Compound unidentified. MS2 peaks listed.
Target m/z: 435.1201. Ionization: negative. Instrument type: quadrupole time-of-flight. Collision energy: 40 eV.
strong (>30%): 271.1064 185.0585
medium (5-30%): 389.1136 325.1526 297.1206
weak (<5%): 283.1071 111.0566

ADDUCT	[M+HCOO]-
FORMULA	C17H21F3N2O3S
NAME	N-[2-(1,1-dioxo-1lambda6-thiomorpholin-4-yl)ethyl]-1-[4-(trifluoromethyl)phenyl]cyclopropane-1-carboxamide
SMILES	O=C(NCCN1CCS(=O)(=O)CC1)C1(c2ccc(C(F)(F)F)cc2)CC1
